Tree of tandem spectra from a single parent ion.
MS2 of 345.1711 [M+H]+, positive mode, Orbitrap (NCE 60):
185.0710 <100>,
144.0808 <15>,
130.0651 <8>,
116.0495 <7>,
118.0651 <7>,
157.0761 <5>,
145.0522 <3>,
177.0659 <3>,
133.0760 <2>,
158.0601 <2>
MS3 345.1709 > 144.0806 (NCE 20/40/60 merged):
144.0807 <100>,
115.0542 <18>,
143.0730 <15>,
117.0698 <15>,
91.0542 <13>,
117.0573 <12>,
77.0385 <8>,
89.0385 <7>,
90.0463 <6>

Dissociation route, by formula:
C21H21N4O+ -(C11H11N3O)-> C10H10N+
formula	C21H20N4O
smiles	Cc1cnn(-c2ccccc2)c1C(=O)NCCc1c[nH]c2ccccc12
